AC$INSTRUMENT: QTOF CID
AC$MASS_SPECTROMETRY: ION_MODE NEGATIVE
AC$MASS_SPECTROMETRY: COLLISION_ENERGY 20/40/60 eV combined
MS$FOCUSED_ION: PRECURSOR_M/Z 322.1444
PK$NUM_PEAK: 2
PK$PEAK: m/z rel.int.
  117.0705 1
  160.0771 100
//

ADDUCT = [M-H]-
NEUTRAL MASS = 323.1521
FORMULA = C20H21NO3
FRAGMENTS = 160.0771 C10H10NO-
SMILES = CC(CNC(=O)c1cccc2c1CCC2)(C(=O)O)c1ccccc1
